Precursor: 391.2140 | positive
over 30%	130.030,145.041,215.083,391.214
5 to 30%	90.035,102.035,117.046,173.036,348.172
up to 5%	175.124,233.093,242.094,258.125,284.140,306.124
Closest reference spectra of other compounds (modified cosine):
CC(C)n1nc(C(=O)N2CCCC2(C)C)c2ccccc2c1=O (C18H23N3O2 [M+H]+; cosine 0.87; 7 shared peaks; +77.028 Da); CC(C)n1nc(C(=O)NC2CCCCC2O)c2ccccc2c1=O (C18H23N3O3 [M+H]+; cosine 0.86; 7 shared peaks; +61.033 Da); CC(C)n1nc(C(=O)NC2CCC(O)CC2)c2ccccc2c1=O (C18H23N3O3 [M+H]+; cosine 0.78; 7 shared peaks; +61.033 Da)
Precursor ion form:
[M+H]+
Mass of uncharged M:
390.2056
MolecularFormula:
C23H26N4O2
Note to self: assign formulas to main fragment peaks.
215.083 C12H11N2O2+; 145.041 C8H5N2O+; 130.030 C8H4NO+
Give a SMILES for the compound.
Cc1ccccc1N1CCN(C(=O)c2nn(C(C)C)c(=O)c3ccccc23)CC1
Which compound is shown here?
4-[4-(2-methylphenyl)piperazine-1-carbonyl]-2-(propan-2-yl)-1,2-dihydrophthalazin-1-one
Which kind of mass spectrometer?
Bruker timsTOF Pro 2
Which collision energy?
stepped 20/40/60 eV
CCS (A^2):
200.2
